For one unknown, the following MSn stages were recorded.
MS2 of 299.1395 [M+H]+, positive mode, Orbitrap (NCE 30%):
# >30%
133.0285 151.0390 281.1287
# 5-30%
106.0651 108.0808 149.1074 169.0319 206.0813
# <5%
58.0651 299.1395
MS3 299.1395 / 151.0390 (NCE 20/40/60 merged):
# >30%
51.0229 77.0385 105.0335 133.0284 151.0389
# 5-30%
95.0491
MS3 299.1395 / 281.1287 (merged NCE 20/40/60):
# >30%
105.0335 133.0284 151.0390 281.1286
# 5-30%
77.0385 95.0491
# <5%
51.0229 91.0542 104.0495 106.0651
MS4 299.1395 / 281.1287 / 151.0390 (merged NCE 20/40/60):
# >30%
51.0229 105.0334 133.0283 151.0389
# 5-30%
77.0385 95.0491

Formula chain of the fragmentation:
C17H19N2O3+, minus C9H12N2 gives C8H7O3+
C17H19N2O3+, minus H2O gives C17H17N2O2+
Q: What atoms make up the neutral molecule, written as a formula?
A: C17H18N2O3
Q: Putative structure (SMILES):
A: O=C(O)c1cccc2c1OCCN(CCc1cccnc1)C2
